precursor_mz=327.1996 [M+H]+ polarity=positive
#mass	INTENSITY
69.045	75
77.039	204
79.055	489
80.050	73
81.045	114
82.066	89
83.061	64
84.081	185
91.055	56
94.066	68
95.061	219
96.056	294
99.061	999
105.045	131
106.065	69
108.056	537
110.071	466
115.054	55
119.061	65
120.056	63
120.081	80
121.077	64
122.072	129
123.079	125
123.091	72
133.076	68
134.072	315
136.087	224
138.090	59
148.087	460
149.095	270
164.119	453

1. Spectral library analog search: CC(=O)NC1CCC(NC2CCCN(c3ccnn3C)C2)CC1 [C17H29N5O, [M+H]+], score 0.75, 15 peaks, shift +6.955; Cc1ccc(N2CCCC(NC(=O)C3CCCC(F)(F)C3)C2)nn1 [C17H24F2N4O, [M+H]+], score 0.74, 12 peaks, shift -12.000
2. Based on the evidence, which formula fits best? C16H24F2N4O
3. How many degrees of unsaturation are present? 6
4. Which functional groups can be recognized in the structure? amide, piperidine, pyrazole
5. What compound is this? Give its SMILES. Cn1nccc1N1CCCC(NC(=O)C2CCCC(F)(F)C2)C1
6. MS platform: Bruker timsTOF Pro 2
7. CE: 60 eV
8. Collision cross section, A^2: 177.0
